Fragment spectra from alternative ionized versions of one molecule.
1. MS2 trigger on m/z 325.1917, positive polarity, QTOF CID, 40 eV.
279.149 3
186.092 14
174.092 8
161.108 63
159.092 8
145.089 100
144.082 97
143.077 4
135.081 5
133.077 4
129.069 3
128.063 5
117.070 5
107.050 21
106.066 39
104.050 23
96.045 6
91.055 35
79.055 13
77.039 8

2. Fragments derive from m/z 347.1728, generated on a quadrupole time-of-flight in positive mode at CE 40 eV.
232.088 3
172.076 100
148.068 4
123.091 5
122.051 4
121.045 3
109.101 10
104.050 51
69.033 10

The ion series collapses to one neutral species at 324.1844 from 325.1917 as [M+H]+, 324.1836 from 347.1728 as [M+Na]+.
formula	C20H24N2O2
fragments	from the [M+H]+ precursor, 161.108 C10H13N2+; 145.089 C10H11N+; 144.082 C10H10N+; 106.066 C7H8N+; 91.055 C7H7+
smiles	CCOC(C(=O)NC1CCN(c2ccccc2)C1)c1ccccc1
name	2-ethoxy-2-phenyl-N-(1-phenylpyrrolidin-3-yl)acetamide
